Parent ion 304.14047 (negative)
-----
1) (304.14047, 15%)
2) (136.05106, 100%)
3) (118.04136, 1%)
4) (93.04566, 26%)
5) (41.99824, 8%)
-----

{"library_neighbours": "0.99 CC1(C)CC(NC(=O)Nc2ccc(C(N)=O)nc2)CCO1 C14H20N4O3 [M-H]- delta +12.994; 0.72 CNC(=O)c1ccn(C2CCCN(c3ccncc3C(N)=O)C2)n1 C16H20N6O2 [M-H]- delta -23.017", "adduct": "[M-H]-", "formula": "C14H19N5O3", "fragments": "136.05106 C6H6N3O-; 93.04566 C5H5N2-; 41.99824 CNO-", "diagnostic_ions": "41.99824 = cyanate", "smiles": "CCC(=O)N1CCC(NC(=O)Nc2ccc(C(N)=O)nc2)C1", "instrument": "Orbitrap ID-X", "collision_energy": "merged NCE 15/20/30/60"}
